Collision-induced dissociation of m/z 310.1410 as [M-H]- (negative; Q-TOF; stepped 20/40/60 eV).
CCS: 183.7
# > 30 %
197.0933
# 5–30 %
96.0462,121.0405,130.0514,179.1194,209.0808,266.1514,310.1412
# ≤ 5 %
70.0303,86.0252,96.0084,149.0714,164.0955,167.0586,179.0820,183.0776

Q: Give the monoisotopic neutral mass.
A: 311.1481
Q: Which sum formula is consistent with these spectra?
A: C14H21N3O5
Q: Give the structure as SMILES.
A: CC(C)(C)c1noc(CCC(=O)N2CCOCC2C(=O)O)n1
